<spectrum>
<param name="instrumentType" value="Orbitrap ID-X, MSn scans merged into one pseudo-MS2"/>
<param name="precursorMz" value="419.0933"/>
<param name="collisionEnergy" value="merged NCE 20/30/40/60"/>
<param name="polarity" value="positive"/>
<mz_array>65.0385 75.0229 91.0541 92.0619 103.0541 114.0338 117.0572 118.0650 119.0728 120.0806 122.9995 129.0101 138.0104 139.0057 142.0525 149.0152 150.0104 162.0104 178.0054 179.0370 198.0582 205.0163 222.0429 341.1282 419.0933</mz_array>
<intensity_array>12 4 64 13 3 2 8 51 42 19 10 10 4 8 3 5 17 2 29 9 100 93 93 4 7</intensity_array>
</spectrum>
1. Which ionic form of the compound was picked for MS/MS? [M+H]+
2. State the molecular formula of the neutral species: C19H19ClN4O3S
3. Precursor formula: C19H20ClN4O3S+
4. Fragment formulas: 222.0429 C10H9ClN3O+, 205.0163 C10H6ClN2O+, 198.0582 C9H12NO2S+, 118.0650 C8H8N+, 91.0541 C7H7+
5. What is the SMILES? CC(NC(=O)c1cn[nH]c1-c1ccc(Cl)cc1)c1cccc(NS(C)(=O)=O)c1
